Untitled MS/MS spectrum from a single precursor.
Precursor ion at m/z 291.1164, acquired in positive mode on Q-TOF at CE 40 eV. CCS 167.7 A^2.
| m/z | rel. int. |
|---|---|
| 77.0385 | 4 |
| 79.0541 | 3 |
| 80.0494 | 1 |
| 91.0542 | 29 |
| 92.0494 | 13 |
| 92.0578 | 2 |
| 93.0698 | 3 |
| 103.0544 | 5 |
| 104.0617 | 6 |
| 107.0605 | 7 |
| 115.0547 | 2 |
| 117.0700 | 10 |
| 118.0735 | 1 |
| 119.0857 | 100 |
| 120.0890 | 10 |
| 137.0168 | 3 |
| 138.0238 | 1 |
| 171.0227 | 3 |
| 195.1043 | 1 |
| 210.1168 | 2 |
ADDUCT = [M+H]+
FORMULA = C15H18N2O2S
SMILES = Cc1ccc(S(=O)(=O)NCc2ccccn2)c(C)c1C
